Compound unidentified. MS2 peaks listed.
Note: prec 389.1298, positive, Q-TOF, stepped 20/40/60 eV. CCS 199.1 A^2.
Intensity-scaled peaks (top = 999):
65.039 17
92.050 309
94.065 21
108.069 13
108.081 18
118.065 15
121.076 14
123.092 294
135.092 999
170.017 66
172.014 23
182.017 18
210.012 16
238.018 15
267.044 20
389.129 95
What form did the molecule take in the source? [M+H]+. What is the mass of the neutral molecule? 388.1215. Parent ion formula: C18H19ClFN6O+. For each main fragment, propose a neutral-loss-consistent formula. 135.092 C8H11N2+; 123.092 C7H11N2+; 92.050 C6H6N+. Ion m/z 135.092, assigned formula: C8H11N2+. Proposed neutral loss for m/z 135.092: C10H8ClFN4O. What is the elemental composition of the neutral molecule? C18H18ClFN6O. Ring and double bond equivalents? 12. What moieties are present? amide; aniline nitrogen; benzene ring; pyridine; aryl fluoride; aryl chloride. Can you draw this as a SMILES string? Cc1c(C(=O)NCc2cccnc2N(C)C)nnn1-c1ccc(Cl)cc1F.
